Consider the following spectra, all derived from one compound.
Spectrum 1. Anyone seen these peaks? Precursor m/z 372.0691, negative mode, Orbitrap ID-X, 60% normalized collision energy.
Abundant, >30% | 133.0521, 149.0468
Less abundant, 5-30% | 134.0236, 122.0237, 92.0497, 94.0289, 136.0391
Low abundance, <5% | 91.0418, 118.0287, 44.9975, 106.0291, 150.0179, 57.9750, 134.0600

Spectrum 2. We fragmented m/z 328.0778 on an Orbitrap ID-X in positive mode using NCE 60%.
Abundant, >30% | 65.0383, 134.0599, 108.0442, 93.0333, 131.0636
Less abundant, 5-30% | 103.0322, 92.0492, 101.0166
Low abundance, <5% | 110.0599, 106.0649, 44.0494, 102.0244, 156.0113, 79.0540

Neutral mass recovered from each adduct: 327.0709 from 372.0691 as [M+HCOO]-; 327.0705 from 328.0778 as [M+H]+.
Elemental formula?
C13H17N3O3S2
MS2 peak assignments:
from the [M+H]+ precursor, 134.0599 C8H8NO+; 131.0636 C5H11N2S+; 103.0322 C3H7N2S+; 101.0166 C3H5N2S+; 92.0492 C6H6N+
SMILES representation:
CCSC1=NCCN1S(=O)(=O)c1ccc(NC(C)=O)cc1
